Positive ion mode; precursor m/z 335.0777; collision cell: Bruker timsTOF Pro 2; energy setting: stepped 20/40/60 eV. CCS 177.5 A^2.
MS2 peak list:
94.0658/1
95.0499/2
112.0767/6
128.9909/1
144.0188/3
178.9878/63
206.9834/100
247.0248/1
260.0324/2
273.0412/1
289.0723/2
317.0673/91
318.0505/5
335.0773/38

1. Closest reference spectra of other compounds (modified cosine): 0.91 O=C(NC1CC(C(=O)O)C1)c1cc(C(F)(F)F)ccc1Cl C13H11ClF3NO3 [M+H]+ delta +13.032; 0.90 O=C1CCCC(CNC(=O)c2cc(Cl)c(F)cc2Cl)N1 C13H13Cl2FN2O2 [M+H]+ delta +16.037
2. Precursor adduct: [M+H]+
3. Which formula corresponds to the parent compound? C14H14ClF3N2O2
4. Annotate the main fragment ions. 318.0505 C14H12ClF3NO2+, 317.0673 C14H13ClF3N2O+, 206.9834 C8H3ClF3O+, 178.9878 C7H3ClF3+, 112.0767 C6H10NO+
5. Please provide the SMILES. O=C1CCCC(CNC(=O)c2ccc(Cl)c(C(F)(F)F)c2)N1
